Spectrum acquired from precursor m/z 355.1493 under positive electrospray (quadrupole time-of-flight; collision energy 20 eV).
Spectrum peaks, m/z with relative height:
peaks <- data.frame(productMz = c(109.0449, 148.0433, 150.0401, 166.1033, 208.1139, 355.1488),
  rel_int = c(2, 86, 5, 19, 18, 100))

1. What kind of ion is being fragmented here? [M+H]+
2. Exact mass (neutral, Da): 354.1413
3. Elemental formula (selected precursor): C17H24FN2O3S+
4. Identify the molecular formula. C17H23FN2O3S
5. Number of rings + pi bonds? 7
6. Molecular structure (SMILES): CN1CCS(=O)(=O)CC1CC(=O)N(Cc1ccccc1F)C1CC1
